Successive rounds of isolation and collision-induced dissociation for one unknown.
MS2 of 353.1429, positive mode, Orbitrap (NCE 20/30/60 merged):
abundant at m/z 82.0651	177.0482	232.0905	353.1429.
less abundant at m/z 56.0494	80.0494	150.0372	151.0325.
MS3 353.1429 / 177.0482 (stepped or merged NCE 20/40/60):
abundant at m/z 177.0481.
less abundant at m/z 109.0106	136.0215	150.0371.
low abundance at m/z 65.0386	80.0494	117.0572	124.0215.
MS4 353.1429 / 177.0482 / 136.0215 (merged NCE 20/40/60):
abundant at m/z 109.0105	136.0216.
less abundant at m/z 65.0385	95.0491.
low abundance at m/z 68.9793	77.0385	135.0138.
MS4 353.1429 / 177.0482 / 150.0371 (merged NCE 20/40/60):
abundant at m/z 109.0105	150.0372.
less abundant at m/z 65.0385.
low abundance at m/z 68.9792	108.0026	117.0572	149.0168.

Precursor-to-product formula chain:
C19H21N4OS+, minus C10H12N2O gives C9H9N2S+, minus C2H3N gives C7H6NS+
C19H21N4OS+, minus C10H12N2O gives C9H9N2S+, minus CHN gives C8H8NS+
Question: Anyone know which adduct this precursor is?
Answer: [M+H]+
Question: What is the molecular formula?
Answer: C19H20N4OS
Question: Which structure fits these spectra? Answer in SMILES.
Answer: O=C(CN1CCN(c2nc3ccccc3s2)CC1)Nc1ccccc1
